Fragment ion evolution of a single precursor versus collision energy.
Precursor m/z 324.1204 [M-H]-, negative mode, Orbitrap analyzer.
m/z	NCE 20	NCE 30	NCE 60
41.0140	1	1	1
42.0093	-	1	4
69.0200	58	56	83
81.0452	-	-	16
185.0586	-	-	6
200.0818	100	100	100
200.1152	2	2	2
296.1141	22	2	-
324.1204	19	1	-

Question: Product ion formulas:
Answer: 81.0452 C4H5N2-, 69.0200 CHN4-
Question: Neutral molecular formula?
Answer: C15H15N7O2
Question: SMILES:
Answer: Cn1ccnc1C(=O)c1ccc(NC(=O)CCn2cnnn2)cc1
